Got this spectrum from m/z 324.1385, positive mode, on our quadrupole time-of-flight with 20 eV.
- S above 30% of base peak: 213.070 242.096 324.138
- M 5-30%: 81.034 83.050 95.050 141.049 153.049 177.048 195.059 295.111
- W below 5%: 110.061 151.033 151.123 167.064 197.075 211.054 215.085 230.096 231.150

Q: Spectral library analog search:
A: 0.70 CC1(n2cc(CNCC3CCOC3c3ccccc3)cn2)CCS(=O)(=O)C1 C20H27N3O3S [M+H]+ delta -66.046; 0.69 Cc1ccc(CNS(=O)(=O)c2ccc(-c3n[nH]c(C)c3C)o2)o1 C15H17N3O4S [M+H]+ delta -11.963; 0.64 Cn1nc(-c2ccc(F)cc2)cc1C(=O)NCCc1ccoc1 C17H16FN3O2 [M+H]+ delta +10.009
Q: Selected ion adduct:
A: [M+H]+
Q: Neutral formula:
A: C15H21N3O3S
Q: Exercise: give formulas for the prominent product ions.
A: 295.111 C14H19N2O3S+; 242.096 C10H16N3O2S+; 213.070 C9H13N2O2S+; 195.059 C9H11N2OS+; 141.049 C6H9N2S+; 95.050 C6H7O+; 83.050 C5H7O+; 81.034 C5H5O+
Q: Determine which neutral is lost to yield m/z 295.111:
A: CH3N
Q: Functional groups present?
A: sulfonamide, furan, pyrazole
Q: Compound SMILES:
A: Cn1cc(S(=O)(=O)NCCc2ccco2)c(C2CCCC2)n1
